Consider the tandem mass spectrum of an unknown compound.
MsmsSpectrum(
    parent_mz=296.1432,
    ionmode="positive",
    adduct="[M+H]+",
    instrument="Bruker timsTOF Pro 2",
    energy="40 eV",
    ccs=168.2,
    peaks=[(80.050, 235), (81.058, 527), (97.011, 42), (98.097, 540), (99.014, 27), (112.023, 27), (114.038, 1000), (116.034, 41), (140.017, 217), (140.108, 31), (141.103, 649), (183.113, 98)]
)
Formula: C14H21N3O2S
Smiles: CC(=O)N1CCC(CNC(=O)Nc2ccc(C)s2)CC1
Name: 1-[(1-acetylpiperidin-4-yl)methyl]-3-(5-methylthiophen-2-yl)urea
